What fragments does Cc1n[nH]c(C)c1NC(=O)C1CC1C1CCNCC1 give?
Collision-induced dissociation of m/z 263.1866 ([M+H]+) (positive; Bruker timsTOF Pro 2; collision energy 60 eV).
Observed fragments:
strong (>30%): 95.0619 [C5H7N2+] 110.0965 [C7H12N+] 110.0735 [C5H8N3+] 77.0397 [C6H5+]
medium (5-30%): 79.0551 [C6H7+] 94.0673 [C6H8N+] 82.0660 [C5H8N+] 97.0659 [C6H9O+] 78.0358 [C5H4N+] 91.0548 [C7H7+] 80.0503 [C5H6N+] 122.0711 [C6H8N3+] 108.0830 [C7H10N+] 69.0456 115.0550 113.0716 122.0987 [C8H12N+] 65.0381 [C5H5+]
CCS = 167.8
